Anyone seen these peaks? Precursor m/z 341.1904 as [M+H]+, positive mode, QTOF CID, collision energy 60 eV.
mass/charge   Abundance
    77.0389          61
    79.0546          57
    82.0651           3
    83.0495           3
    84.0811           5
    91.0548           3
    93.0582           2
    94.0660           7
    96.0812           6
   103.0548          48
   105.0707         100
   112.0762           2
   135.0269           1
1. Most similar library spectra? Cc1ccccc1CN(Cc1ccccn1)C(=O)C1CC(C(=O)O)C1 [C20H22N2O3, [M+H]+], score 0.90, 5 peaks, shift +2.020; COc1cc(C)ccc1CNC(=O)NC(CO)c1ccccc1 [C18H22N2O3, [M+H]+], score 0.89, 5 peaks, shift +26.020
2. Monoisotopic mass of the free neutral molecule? 340.1821
3. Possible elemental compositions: C17H26ClFN4 (+0.4 ppm), C15H22F2N6O (+2.4 ppm), C17H28N2O3S (+3.1 ppm), C13H28N2O8 (-4.2 ppm), C16H31Cl2FN2 (-5.0 ppm); 39 CHNOPSFCl formulas within 10 ppm
4. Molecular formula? C17H28N2O3S
5. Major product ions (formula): 105.0707 C8H9+, 103.0548 C8H7+, 96.0812 C6H10N+, 94.0660 C6H8N+, 84.0811 C5H10N+, 83.0495 C5H7O+, 79.0546 C6H7+, 77.0389 C6H5+
6. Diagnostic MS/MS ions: 91.0548 = benzyl/tropylium; 84.0811 = tetrahydropyridinium (piperidine type); 77.0389 = phenyl
7. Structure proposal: CCc1ccccc1S(=O)(=O)N1CCC(CO)(NC(C)C)CC1
